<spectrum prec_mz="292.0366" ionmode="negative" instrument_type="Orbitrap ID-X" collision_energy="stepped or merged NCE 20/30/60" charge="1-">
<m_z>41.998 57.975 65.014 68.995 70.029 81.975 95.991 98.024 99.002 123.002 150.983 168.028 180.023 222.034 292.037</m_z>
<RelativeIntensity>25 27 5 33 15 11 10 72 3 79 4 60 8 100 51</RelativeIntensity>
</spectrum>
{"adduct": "[M-H]-", "candidate_formulas": "C15H7N3O4 (+0.8 ppm), C10H10F3N3O2S (-2.4 ppm), C11H11F3NO3P (+3.5 ppm), C9H8N7O3P (+4.3 ppm); 25 CHNOPSFCl formulas within 5 ppm", "formula": "C10H10F3N3O2S", "fragments": "222.034 C9H8N3O2S-, 180.023 C7H6N3OS-, 168.028 C5H5F3NO2-, 123.002 C5H3N2S-, 98.024 C4H4NO2-, 70.029 C3H4NO-, 68.995 CF3-, 41.998 CNO-", "smiles": "CC(O)(CNC(=O)c1csc2cncn12)C(F)(F)F"}
